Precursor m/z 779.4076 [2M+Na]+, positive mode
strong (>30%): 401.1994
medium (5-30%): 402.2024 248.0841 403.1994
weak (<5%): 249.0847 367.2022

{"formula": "C19H30N4O2S", "instrument": "Bruker timsTOF Pro 2", "collision_energy": "60 eV", "ccs": "272.8"}
